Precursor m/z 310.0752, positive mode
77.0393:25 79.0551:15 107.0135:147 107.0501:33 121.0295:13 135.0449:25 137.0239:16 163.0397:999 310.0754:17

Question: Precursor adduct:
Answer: [M+H]+
Question: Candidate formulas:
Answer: C14H15NO5S (+2.7 ppm), C14H16ClN3OS (-7.6 ppm), C14H12FNO6 (+9.9 ppm); 60 CHNOPSFCl formulas within 10 ppm
Question: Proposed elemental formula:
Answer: C14H15NO5S
Question: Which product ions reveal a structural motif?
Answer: 77.0393 = phenyl
Question: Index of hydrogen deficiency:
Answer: 8
Question: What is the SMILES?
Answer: O=C(NC1(C(=O)O)CCSC1)c1cccc2c1OCCO2
Question: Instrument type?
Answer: Bruker timsTOF Pro 2
Question: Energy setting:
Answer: stepped 20/40/60 eV
Question: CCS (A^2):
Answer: 162.2
